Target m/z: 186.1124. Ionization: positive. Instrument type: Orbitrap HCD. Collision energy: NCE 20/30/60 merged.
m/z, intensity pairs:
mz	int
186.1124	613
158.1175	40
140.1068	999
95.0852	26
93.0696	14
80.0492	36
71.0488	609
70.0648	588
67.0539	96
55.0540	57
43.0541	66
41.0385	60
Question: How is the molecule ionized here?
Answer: [M+H]+
Question: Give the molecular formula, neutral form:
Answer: C9H15NO3
Question: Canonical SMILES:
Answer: C1CNC(C(=O)O)C1C1CCCO1
